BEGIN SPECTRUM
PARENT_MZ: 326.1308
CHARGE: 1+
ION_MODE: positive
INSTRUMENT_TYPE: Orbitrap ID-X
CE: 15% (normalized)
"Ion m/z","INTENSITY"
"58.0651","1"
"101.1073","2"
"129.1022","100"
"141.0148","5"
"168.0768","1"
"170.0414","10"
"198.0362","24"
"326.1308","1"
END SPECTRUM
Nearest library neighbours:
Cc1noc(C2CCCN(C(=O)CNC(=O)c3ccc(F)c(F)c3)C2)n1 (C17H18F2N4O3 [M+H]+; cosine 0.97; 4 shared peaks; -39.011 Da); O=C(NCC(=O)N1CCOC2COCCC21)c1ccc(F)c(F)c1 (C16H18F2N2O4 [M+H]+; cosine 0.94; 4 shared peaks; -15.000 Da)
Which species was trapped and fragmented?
[M+H]+
Which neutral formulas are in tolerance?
C11H16FN9S (+0.6 ppm), C15H17F2N3O3 (-0.8 ppm), C7H19ClF3N7O2 (-1.7 ppm), C10H23N5O3S2 (-2.2 ppm); 26 CHNOPSFCl formulas within 5 ppm
Give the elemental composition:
C15H17F2N3O3
Proposed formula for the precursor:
C15H18F2N3O3+
Propose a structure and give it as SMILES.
CC1CN(C(=O)CNC(=O)c2ccc(F)cc2F)CC(=O)N1C
What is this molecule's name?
N-[2-(3,4-dimethyl-5-oxopiperazin-1-yl)-2-oxoethyl]-2,4-difluorobenzamide
